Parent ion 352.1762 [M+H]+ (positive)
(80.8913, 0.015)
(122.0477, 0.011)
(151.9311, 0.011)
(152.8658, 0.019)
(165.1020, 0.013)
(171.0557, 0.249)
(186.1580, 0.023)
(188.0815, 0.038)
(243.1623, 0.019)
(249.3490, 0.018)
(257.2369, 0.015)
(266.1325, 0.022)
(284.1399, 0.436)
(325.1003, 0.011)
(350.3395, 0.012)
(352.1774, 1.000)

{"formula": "C19H21N5O2", "fragments": "284.1399 C16H18N3O2+, 188.0815 C10H10N3O+, 171.0557 C10H7N2O+", "smiles": "O=C(NC1CC(Cn2ccnc2)CC1O)c1ccc(-c2c[nH]cn2)cc1", "instrument": "Bruker timsTOF Pro 2", "collision_energy": "20 eV", "ccs": "260.1"}
